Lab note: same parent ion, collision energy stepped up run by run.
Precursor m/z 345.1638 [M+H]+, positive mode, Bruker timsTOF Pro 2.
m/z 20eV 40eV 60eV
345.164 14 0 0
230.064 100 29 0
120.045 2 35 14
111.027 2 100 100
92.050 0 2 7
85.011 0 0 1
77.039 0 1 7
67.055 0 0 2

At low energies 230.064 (C13H12NOS+) dominates the spectrum; 111.027 (C6H7S+) does so at high energies.
Q: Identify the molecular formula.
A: C19H24N2O2S
Q: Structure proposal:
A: Cc1sccc1CNc1ccc(C(=O)N(C)C2CCOCC2)cc1
